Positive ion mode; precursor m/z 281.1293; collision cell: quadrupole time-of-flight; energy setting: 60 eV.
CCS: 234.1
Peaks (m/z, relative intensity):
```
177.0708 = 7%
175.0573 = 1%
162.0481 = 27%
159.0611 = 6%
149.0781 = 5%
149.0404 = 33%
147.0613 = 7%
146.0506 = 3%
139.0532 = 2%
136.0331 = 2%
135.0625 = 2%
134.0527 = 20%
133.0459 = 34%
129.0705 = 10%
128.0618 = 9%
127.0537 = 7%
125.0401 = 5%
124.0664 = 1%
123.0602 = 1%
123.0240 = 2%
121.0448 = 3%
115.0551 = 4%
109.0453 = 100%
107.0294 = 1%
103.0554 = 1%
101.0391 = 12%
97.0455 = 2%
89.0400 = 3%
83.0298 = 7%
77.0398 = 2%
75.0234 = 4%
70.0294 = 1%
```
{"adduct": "[M+H]+", "neutral_mass": "280.1223", "precursor_ion": "C14H18FN2O3+", "fragments": "177.0708 C11H10FO+, 162.0481 C10H7FO+, 149.0404 C9H6FO+, 134.0527 C9H7F+, 133.0459 C9H6F+, 128.0618 C10H8+, 109.0453 C7H6F+, 101.0391 C8H5+", "formula": "C14H17FN2O3", "groups": "alcohol, urea, benzene ring, furan, aryl fluoride", "smiles": "Cc1c(C(C)NC(=O)NCCO)oc2ccc(F)cc12"}
